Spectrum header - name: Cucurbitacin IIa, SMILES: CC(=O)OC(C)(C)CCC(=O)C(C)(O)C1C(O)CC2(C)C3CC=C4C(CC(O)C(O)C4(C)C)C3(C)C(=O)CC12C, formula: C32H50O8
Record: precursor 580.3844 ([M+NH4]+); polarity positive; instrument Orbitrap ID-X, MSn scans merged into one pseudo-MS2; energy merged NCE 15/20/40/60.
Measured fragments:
M/Z|int
43.0178|11
69.0694|8
95.0851|20
107.0849|8
113.0957|35
121.1005|6
123.0799|6
131.0852|6
149.0955|9
159.1159|5
163.1113|7
171.1164|6
449.3044|5
467.3148|15
485.3254|42
503.3360|100
